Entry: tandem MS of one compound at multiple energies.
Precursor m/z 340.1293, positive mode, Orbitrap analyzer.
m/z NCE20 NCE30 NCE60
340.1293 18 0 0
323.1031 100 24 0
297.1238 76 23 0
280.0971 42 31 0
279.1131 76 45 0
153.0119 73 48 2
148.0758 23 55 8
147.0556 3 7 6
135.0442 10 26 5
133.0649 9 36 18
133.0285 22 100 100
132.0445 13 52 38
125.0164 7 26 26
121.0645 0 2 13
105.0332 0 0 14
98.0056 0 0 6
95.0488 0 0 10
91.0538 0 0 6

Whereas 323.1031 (C18H15N2O4+) is the most intense fragment under gentle conditions, 133.0285 (C8H5O2+) prevails under harsh ones.
Adduct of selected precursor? [M+H]+
Label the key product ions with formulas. 323.1031 C18H15N2O4+, 297.1238 C17H17N2O3+, 280.0971 C17H14NO3+, 279.1131 C17H15N2O2+, 148.0758 C9H10NO+, 135.0442 C8H7O2+, 133.0649 C9H9O+, 133.0285 C8H5O2+
MolecularFormula: C18H17N3O4
Annotation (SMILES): COc1ccc(C(CC2OC(=O)c3ccccc32)=NNC(N)=O)cc1
